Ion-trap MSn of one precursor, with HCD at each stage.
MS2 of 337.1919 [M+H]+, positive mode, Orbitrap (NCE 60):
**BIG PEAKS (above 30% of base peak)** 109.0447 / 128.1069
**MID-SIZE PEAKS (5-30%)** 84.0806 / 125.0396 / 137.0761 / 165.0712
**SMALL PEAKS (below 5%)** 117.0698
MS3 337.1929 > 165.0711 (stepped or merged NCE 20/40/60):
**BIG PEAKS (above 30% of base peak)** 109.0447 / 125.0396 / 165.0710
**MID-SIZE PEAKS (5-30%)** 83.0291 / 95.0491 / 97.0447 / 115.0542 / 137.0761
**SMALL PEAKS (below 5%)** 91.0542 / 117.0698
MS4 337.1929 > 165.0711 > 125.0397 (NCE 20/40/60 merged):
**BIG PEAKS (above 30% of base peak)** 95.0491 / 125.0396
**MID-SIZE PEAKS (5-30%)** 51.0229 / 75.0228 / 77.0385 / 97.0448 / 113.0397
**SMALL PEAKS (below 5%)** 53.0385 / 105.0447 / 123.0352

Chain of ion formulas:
C18H26FN2O3+ -(C8H16N2O2)-> C10H10FO+ -(C3H4)-> C7H6FO+
1. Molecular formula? C18H25FN2O3
2. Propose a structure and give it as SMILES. C1CCOc2cc(F)ccc2C1NC(=O)C(C)(C)N1CCOCC1
